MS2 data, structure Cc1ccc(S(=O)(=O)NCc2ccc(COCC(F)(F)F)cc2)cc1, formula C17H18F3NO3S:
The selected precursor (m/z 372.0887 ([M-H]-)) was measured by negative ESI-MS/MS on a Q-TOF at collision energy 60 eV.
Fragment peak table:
[63.963 194; 64.970 186; 68.997 1000; 91.056 358; 91.059 49; 99.007 525; 104.052 43; 107.051 127; 116.049 78; 155.018 699; 170.026 50; 272.073 63]
Collision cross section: 189.8
